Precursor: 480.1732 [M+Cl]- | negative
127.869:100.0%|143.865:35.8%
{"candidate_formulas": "C23H31N3O4S (+0.6 ppm), C22H33ClFNO5 (+1.5 ppm), C24H27N7S (-2.4 ppm), C19H30F2N5O3P (-3.7 ppm); 70 CHNOPSFCl formulas within 5 ppm", "formula": "C23H31N3O4S", "instrument": "Orbitrap ID-X", "collision_energy": "60% (normalized)"}
